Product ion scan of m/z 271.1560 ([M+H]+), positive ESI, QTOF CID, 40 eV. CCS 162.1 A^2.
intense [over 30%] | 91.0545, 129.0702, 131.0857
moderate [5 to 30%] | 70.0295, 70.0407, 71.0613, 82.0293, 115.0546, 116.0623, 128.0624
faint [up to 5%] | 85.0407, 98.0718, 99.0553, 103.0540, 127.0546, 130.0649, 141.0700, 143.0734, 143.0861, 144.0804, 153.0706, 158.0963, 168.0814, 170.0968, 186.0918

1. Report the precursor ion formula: C15H19N4O+
2. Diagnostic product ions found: 91.0545 = benzyl/tropylium
3. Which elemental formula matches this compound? C15H18N4O
4. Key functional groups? amide; benzene ring
5. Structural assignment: CCn1nncc1C(=O)NCC1Cc2ccccc2C1
